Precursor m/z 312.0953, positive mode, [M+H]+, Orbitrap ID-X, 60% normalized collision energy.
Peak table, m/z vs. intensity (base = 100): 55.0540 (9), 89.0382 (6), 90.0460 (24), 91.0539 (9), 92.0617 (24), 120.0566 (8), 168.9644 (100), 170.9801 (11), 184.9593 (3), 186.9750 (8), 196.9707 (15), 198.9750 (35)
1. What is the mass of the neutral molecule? 311.0885
2. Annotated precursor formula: C15H23BrNO+
3. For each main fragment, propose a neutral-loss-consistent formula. 198.9750 C8H8BrO+; 168.9644 C7H6Br+; 90.0460 C7H6+
4. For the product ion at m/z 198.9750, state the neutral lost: C7H15N
5. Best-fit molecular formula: C15H22BrNO
6. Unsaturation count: 5
7. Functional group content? methoxy; secondary amine; benzene ring; aryl bromide
8. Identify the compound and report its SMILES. COc1ccc(Br)cc1CNC1CCCCC1C
